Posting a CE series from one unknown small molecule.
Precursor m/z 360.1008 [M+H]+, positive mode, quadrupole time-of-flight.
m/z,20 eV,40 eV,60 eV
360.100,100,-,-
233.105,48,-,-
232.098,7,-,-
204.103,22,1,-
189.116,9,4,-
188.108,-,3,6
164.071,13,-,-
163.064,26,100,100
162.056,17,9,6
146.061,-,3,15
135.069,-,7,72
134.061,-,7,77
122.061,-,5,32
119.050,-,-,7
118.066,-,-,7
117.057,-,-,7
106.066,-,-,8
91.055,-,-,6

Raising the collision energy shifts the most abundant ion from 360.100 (C19H19ClNO4+) to 163.064 (C9H9NO2+).
Formula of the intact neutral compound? C19H18ClNO4. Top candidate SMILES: CC(C)(Oc1ccc(Cl)cc1)C(=O)Oc1ccc2c(c1)CCC(=O)N2.
